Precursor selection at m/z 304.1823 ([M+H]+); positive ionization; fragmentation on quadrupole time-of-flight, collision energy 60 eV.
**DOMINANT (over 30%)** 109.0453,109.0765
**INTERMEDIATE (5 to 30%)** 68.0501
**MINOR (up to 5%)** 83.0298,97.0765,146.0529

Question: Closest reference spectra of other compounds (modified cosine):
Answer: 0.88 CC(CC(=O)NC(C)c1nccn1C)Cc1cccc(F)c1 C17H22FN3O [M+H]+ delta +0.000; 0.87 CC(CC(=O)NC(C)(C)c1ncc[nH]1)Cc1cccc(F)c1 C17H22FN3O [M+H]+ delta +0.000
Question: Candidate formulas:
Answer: C17H22FN3O (+1.1 ppm), C20H21N3 (+4.9 ppm), C17H25N3S (-6.3 ppm); 15 CHNOPSFCl formulas within 10 ppm
Question: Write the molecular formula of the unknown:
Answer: C17H22FN3O
Question: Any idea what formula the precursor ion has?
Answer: C17H23FN3O+
Question: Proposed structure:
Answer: Cc1nc(CNC(=O)CC(C)Cc2cccc(F)c2)[nH]c1C
